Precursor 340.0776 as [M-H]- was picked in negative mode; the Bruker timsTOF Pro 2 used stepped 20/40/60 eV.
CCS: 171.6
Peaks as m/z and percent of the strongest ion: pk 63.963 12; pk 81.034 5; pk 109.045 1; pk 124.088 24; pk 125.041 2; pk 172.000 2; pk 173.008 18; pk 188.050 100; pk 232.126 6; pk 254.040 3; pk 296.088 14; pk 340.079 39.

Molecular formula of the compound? C14H16FN3O4S. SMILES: c1(C)c(F)cc(C(=O)O)cc1S(=O)(=O)Nc1cnn(CCC)c1.
